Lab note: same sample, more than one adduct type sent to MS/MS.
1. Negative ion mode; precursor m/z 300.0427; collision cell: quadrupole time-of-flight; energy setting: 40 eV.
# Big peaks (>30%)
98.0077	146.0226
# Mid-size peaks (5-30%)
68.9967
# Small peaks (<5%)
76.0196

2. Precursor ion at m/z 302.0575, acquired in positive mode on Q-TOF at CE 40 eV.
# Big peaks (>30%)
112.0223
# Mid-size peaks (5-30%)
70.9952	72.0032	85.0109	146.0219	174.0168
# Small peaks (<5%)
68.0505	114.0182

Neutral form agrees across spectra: 301.0500 from 300.0427 as [M-H]-, 301.0502 from 302.0575 as [M+H]+.
Which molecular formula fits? C12H10F3N3OS. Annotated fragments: from the [M-H]- precursor, 146.0226 C6H3F3N-; 76.0196 C5H2N-; 68.9967 CF3-. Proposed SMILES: Cc1csc(CNC(=O)c2ccc(C(F)(F)F)nc2)n1.
